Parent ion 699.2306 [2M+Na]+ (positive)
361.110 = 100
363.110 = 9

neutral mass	338.1201
formula	C18H18N4OS
fragments	361.110 C18H18N4NaOS+
instrument	Bruker timsTOF Pro 2
collision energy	40 eV
ccs	256.2
